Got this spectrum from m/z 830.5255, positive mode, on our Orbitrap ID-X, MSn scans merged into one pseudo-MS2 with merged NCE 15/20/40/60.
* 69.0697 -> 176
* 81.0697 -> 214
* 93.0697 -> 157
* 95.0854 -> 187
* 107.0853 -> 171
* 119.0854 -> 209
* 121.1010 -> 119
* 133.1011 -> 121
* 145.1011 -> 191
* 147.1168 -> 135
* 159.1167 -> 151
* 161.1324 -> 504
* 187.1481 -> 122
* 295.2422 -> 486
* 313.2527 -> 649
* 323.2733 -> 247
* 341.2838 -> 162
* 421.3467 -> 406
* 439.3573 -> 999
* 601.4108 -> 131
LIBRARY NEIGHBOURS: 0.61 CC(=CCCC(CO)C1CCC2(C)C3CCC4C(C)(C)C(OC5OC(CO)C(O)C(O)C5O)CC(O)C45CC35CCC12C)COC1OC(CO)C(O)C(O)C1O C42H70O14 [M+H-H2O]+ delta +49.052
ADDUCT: [M+NH4]+
FORMULA: C43H72O14
DIAGNOSTIC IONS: 69.0697 = prenyl cation
GROUPS: alcohol; methoxy; glycoside; steroid-type tetracycle
SMILES: COC1C=C2C(CCC(OC3OC(CO)C(O)C(O)C3O)C2(C)C)C2(C)CCC3(C)C(C(C)C(O)C(C=C(C)C)OC4OC(CO)C(O)C(O)C4O)CCC3(C)C12
NAME: Karaviloside V
MAIN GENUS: Momordica
